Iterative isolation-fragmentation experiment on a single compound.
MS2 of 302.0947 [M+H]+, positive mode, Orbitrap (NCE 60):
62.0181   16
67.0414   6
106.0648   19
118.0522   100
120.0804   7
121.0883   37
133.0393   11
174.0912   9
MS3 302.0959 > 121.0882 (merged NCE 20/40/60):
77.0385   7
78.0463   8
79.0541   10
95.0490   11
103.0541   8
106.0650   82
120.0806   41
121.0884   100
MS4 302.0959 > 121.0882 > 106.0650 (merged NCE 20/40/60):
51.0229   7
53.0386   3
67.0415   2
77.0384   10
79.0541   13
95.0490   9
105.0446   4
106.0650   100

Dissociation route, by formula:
C15H16N3O2S+ -(C7H5N2O2S)-> C8H11N+ -(CH3)-> C7H8N+
- Assigned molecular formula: C15H15N3O2S
- SMILES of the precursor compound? Cc1ccc(C)c(NS(=O)(=O)c2c[nH]c3ncccc23)c1
